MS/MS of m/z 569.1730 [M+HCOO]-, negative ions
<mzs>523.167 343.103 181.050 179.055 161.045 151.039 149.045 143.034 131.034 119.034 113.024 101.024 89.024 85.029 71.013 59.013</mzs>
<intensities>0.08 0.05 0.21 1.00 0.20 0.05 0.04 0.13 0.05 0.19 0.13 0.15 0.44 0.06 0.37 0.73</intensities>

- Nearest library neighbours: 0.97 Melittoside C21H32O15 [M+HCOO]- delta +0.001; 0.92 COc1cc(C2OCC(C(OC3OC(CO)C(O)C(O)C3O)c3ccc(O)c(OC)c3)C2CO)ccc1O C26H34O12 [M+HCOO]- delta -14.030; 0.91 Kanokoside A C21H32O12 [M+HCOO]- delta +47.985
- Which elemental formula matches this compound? C21H32O15
- Major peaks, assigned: 179.055 C6H11O6-, 89.024 C3H5O3-, 59.013 C2H3O2-
- Double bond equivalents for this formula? 6
- Predicted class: Organic oxygen compounds > Organooxygen compounds
- Where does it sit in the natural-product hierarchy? Terpenoids / Monoterpenoids / Iridoids monoterpenoids
- Identify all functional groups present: alcohol, glycoside, epoxide
- What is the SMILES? OCC1OC(OCC2OC(OC3OC=CC4C(O)C5OC5(CO)C34)C(O)C(O)C2O)C(O)C(O)C1O
- What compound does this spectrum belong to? Rehmannioside A
- From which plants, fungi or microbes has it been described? Rehmannia glutinosa
- Instrument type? Orbitrap ID-X
- Which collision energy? merged NCE 15/20/60
